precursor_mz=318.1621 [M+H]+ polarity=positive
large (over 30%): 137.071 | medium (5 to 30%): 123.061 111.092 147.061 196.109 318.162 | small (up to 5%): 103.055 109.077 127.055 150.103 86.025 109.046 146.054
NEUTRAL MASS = 317.1540
CANDIDATE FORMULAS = C12H23F4N3S (-0.2 ppm), C11H26Cl2FN5 (-0.3 ppm), C14H21F2N3O3 (-0.9 ppm), C17H20FN3O2 (+2.7 ppm); 31 CHNOPSFCl formulas within 10 ppm
FORMULA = C17H20FN3O2
FRAGMENTS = 196.109 C9H14N3O2+, 147.061 C10H8F+, 137.071 C7H9N2O+, 123.061 C8H8F+, 111.092 C6H11N2+
NAME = 5-(4-fluorophenyl)-1-(1,3,5-trimethyl-1H-pyrazole-4-carbonyl)pyrrolidin-3-ol
SMILES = Cc1nn(C)c(C)c1C(=O)N1CC(O)CC1c1ccc(F)cc1
INSTRUMENT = Bruker timsTOF Pro 2
COLLISION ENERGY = 40 eV
CCS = 171.9
